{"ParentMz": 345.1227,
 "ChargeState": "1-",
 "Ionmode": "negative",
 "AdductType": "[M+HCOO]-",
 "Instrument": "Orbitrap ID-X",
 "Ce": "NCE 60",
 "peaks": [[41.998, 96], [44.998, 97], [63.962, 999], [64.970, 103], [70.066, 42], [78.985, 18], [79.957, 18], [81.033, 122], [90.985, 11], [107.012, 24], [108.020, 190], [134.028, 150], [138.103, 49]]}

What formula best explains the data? C12H20N4O3S
Which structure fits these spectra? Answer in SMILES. CC(C)(C)n1cc(NC(=O)N2CCS(=O)(=O)CC2)cn1
